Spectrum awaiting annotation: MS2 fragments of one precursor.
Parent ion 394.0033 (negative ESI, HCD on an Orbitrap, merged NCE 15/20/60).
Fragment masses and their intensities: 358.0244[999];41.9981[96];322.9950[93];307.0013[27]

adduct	[M+Cl]-
formula	C16H10ClF4NO2
name	Flindokalner
smiles	COc1ccc(Cl)cc1C1(F)C(=O)Nc2cc(C(F)(F)F)ccc21
